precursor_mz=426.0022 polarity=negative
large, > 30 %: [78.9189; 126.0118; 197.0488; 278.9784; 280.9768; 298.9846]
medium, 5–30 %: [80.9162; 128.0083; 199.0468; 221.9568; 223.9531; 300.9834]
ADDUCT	[M-H]-
FORMULA	C17H16BrClFN3O2
SMILES	CN(CC(=O)Nc1ccccc1Cl)C(=O)CNc1ccc(Br)cc1F
INSTRUMENT	Bruker timsTOF Pro 2
COLLISION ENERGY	20/40/60 eV combined
CCS	190.2
